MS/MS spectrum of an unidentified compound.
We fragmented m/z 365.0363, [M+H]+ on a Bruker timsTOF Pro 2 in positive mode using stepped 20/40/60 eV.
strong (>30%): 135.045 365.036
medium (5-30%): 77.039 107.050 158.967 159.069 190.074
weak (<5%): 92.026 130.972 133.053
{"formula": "C16H13ClN2O4S", "smiles": "COc1ccc(-c2nc(CS(=O)(=O)c3cccc(Cl)c3)no2)cc1", "name": "3-[(3-chlorobenzenesulfonyl)methyl]-5-(4-methoxyphenyl)-1,2,4-oxadiazole"}
